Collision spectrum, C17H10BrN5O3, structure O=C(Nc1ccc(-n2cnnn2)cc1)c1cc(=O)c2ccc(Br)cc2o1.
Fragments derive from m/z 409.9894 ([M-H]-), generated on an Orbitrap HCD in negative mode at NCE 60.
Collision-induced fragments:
Abundant (> 30 %)	78.918, 158.035
Less abundant (5–30 %)	130.040, 143.013, 184.050
Low abundance (≤ 5 %)	131.024, 144.020, 156.055, 222.938
